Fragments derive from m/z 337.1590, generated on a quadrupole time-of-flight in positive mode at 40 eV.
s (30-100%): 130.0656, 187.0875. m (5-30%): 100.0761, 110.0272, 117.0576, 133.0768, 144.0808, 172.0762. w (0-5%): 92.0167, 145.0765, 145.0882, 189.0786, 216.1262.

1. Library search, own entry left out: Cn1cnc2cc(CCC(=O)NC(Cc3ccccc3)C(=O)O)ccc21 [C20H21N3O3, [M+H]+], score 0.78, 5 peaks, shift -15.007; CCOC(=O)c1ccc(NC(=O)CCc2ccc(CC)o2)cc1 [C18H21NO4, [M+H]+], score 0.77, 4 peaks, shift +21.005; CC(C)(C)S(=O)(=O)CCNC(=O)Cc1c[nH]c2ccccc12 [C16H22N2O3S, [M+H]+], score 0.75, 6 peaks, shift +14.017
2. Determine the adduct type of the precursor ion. [M+H]+
3. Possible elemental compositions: C15H18F2N6O (+2.1 ppm), C17H24N2O3S (+2.9 ppm), C19H22F2O3 (-5.9 ppm), C17H27ClF2S (+8.1 ppm); 50 CHNOPSFCl formulas within 10 ppm
4. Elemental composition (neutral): C17H24N2O3S
5. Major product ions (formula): 187.0875 C11H11N2O+, 172.0762 C11H10NO+, 144.0808 C10H10N+, 130.0656 C9H8N+, 117.0576 C8H7N+, 110.0272 C2H8NO2S+, 100.0761 C5H10NO+, 92.0167 C2H6NOS+
6. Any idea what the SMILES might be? CC(C)(C)S(=O)(=O)CCNC(=O)CCn1ccc2ccccc21
